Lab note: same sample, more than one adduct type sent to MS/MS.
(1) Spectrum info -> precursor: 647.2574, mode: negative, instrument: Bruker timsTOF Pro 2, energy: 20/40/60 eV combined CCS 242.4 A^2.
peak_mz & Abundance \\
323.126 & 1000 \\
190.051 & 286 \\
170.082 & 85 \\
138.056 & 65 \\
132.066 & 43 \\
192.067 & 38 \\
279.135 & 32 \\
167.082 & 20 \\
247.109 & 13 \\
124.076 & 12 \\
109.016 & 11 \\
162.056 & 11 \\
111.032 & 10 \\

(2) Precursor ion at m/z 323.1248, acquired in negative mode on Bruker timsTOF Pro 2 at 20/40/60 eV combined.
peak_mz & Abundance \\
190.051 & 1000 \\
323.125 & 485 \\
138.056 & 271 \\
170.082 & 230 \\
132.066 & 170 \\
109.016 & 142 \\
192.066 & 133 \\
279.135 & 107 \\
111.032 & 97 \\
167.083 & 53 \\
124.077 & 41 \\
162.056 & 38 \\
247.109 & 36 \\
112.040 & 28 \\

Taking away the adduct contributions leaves 324.1323 from 647.2574 as [2M-H]-; 324.1321 from 323.1248 as [M-H]-.
- Molecular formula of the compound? C15H20N2O6
- Key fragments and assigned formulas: from the [M-H]- precursor, 192.066 C10H10NO3-, 190.051 C10H8NO3-, 170.082 C8H12NO3-, 138.056 C7H8NO2-, 132.066 C5H10NO3-
- SMILES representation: COCCN(CC(=O)O)C(=O)C1CC(=O)N(Cc2ccco2)C1
- So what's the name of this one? 2-(1-{1-[(furan-2-yl)methyl]-5-oxopyrrolidin-3-yl}-N-(2-methoxyethyl)formamido)acetic acid
